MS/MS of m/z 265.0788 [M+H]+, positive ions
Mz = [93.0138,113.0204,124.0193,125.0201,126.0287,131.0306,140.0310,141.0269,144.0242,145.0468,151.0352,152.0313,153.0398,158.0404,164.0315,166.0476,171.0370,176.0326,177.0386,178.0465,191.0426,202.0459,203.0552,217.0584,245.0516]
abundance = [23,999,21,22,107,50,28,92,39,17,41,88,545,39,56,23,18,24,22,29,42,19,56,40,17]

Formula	C13H10F2N2O2
Name	1-(3,5-difluorophenyl)-1H,4H,5H,6H-cyclopenta[c]pyrazole-3-carboxylic acid
Smiles	O=C(O)c1nn(-c2cc(F)cc(F)c2)c2c1CCC2
Instrument	Bruker timsTOF Pro 2
Collision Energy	60 eV
Ccs	156.7
